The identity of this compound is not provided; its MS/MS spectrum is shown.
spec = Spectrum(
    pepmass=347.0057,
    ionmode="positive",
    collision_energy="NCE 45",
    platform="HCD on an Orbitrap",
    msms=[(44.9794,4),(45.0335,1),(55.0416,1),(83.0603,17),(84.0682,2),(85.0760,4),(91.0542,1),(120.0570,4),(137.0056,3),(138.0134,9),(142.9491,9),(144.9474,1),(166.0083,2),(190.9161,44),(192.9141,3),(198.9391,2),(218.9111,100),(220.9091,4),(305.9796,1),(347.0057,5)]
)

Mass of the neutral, [M+H]+ basis: 347.0057 - 1.0073 = 345.9984 Da
The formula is C12H15BrN2O3S (-0.7 ppm, RDBE 6).
Assign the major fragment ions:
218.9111 C6H4BrO2S+, loss of C6H12N2O
190.9161 C5H4BrOS+, loss of C7H12N2O2
142.9491 C5H4Br+, loss of C7H12N2O3S
138.0134 C7H6OS+, loss of C5H10BrN2O2
120.0570 C8H8O+, loss of C4H8BrN2O2S
85.0760 C4H9N2+, loss of C8H7BrO3S
83.0603 C4H7N2+, loss of C8H9BrO3S
Annotated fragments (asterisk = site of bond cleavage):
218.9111 *c1ccc(Br)cc1S(*)(=O)=O
120.0570 *c1ccc(OCC)c(*)c1
85.0760 *N1CCN=C1C
83.0603 *N1CCN=C1C
The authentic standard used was 1-[(5-bromo-2-ethoxyphenyl)sulfonyl]-2-methyl-4,5-dihydro-1H-imidazole, C12H15BrN2O3S, SMILES CCOc1ccc(Br)cc1S(=O)(=O)N1CCN=C1C.
